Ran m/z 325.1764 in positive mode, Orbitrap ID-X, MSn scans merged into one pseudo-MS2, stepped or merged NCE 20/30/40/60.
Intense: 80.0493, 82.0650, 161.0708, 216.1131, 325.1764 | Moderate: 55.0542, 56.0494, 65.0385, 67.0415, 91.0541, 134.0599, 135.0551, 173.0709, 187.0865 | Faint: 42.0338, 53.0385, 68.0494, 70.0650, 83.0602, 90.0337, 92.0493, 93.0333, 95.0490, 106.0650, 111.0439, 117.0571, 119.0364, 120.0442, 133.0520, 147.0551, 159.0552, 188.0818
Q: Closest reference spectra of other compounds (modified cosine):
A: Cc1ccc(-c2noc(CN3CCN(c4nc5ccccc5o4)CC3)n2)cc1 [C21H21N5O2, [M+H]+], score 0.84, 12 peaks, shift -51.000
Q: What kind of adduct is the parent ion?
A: [M+H]+
Q: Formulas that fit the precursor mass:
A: C16H30ClFOS (+0.4 ppm), C13H25FN2O6 (-1.7 ppm), C17H20N6O (-2.3 ppm), C14H29O6P (-3.2 ppm), C11H25ClN6O3 (+4.5 ppm); 18 CHNOPSFCl formulas within 5 ppm
Q: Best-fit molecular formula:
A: C17H20N6O
Q: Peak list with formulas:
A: 216.1131 C12H14N3O+; 161.0708 C9H9N2O+; 82.0650 C5H8N+
Q: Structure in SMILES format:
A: c1ccc2oc(N3CCN(Cc4nnc5n4CCC5)CC3)nc2c1
